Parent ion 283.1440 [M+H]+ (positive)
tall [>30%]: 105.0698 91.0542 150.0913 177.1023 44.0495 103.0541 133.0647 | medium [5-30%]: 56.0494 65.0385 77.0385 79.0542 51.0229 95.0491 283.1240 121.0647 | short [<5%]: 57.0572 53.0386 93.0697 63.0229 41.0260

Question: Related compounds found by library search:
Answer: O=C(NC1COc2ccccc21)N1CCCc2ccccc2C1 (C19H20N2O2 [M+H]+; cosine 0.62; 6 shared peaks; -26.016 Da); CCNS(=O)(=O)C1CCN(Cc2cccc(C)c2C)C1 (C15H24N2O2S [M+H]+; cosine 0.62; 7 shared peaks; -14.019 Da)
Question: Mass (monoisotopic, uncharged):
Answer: 282.1368
Question: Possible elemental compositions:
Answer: C17H18N2O2 (-0.4 ppm), C9H22N4O4S (+1.9 ppm), C12H19ClN6 (+2.7 ppm), C10H18N8S (-2.8 ppm), C14H19FN2O3 (-4.4 ppm); 12 CHNOPSFCl formulas within 5 ppm
Question: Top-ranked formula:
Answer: C17H18N2O2
Question: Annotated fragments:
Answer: 177.1023 C10H13N2O+; 150.0913 C9H12NO+; 133.0647 C9H9O+; 105.0698 C8H9+; 103.0541 C8H7+; 91.0542 C7H7+; 56.0494 C3H6N+; 44.0495 C2H6N+
Question: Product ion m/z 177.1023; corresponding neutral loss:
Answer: C7H6O
Question: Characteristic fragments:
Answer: 91.0542 = benzyl/tropylium; 77.0385 = phenyl
Question: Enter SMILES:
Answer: c12ccccc1CN(C(=O)NCc1ccccc1)CCO2
Question: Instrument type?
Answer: Orbitrap ID-X, MSn scans merged into one pseudo-MS2
Question: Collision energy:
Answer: NCE 20/30/40/60 merged
